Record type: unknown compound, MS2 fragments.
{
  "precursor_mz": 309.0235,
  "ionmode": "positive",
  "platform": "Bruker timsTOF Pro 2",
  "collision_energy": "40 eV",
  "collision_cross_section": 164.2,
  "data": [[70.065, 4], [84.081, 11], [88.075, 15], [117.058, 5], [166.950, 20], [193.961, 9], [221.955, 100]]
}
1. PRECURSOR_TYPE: [M+H]+
2. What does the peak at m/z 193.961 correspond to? C8H5BrN+
3. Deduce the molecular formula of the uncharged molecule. C13H13BrN2O2
4. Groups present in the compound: amide; alcohol; benzene ring; indole; aryl bromide
5. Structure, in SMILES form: CC1(O)CN(C(=O)c2cc3c(Br)cccc3[nH]2)C1
